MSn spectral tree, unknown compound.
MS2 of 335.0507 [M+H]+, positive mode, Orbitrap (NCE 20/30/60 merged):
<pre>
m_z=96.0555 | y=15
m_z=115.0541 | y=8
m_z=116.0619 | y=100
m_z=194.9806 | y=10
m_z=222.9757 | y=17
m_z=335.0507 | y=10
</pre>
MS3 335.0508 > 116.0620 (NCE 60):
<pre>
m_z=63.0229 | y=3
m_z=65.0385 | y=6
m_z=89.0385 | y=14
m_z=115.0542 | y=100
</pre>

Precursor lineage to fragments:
C14H16BrN4O+ -(C5H8BrN4O)-> C9H8+
- Elemental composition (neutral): C14H15BrN4O
- Proposed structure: CC(NC(=O)C1(c2cccc(Br)c2)CC1)c1ncn[nH]1
